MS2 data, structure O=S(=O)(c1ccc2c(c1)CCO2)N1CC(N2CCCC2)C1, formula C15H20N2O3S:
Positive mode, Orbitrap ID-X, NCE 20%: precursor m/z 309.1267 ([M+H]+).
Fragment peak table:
309.1266	999	C15H21N2O3S+
238.0532	26	C11H12NO3S+
183.0110	101	C8H7O3S+
110.0962	159	C7H12N+
98.0961	105	C6H12N+
84.0805	49	C5H10N+
